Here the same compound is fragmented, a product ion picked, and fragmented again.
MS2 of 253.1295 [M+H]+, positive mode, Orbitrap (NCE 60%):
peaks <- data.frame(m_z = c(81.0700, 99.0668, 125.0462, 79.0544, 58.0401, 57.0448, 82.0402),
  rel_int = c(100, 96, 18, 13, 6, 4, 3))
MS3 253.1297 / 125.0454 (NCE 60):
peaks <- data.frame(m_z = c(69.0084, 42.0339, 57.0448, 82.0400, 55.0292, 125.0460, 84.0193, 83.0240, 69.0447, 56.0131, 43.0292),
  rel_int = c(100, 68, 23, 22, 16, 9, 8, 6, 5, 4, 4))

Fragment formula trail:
C11H17N4O3+, minus C7H12O2 gives C4H5N4O+
Q: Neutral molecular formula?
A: C11H16N4O3
Q: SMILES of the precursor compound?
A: Cc1nc(NC(=O)C2CCCC(C(=O)O)C2)n[nH]1
